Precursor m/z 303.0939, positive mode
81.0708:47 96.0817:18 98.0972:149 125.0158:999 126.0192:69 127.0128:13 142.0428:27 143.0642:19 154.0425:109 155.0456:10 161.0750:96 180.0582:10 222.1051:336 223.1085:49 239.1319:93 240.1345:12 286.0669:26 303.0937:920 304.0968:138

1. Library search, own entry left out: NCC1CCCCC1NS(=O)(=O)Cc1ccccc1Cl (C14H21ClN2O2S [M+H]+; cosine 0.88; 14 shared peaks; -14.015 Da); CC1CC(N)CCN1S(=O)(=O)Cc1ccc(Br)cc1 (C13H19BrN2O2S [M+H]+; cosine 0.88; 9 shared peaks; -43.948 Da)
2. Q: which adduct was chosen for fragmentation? [M+H]+
3. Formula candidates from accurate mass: C11H13ClF2N6 (+2.6 ppm), C13H19ClN2O2S (+3.5 ppm), C12H8F2N8 (+8.7 ppm); 56 CHNOPSFCl formulas within 10 ppm
4. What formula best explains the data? C13H19ClN2O2S
5. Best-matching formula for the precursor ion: C13H20ClN2O2S+
6. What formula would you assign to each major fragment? 161.0750 C6H13N2OS+, 125.0158 C7H6Cl+, 98.0972 C6H12N+, 81.0708 C6H9+
7. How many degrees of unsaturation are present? 5
8. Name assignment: N-[2-(aminomethyl)cyclopentyl]-1-(2-chlorophenyl)methanesulfonamide
9. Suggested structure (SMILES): NCC1CCCC1NS(=O)(=O)Cc1ccccc1Cl
10. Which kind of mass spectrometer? Bruker timsTOF Pro 2
11. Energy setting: 20 eV
12. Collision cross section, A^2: 167.5
